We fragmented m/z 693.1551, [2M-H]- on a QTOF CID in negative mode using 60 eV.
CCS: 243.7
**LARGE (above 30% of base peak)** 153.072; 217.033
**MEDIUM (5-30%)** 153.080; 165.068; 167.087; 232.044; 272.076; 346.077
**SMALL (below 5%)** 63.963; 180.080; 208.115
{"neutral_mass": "347.0827", "formula": "C17H17NO5S", "smiles": "C1OCCC1(NS(=O)(=O)c1ccccc1-c1ccccc1)C(=O)O", "name": "3-{[1,1'-biphenyl]-2-sulfonamido}oxolane-3-carboxylic acid"}
